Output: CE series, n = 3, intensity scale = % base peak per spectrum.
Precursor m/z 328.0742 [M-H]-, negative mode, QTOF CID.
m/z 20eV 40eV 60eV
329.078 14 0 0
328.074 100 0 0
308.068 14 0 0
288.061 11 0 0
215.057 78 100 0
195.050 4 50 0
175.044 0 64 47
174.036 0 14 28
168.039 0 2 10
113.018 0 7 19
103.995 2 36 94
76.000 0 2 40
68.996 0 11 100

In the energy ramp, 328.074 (C14H13F3N3OS-) starts as the base peak and 68.996 (CF3-) ends as it.
fragments: 308.068 C14H12F2N3OS-, 288.061 C14H11FN3OS-, 215.057 C10H8F3NO-, 195.050 C10H7F2NO-, 175.044 C10H6FNO-, 174.036 C10H5FNO-, 113.018 C4H5N2S-, 103.995 C3F2NO-
formula: C14H14F3N3OS
name: 3-{[(1-methyl-1H-imidazol-2-yl)sulfanyl]methyl}-N-(2,2,2-trifluoroethyl)benzamide
smiles: Cn1ccnc1SCc1cccc(C(=O)NCC(F)(F)F)c1
